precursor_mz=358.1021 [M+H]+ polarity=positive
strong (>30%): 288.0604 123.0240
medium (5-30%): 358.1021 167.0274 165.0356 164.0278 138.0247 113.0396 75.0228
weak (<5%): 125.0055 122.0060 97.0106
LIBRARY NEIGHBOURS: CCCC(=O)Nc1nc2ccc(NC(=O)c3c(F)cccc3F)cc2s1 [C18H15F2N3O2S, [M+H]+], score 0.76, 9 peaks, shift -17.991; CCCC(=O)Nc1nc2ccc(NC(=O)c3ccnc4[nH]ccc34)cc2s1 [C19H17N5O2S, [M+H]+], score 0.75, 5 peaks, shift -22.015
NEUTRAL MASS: 357.0947
FORMULA: C18H16FN3O2S
SMILES: CCCC(=O)Nc1nc2ccc(NC(=O)c3ccccc3F)cc2s1
INSTRUMENT: Orbitrap ID-X, MSn scans merged into one pseudo-MS2
COLLISION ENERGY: NCE 20/30/40/60 merged
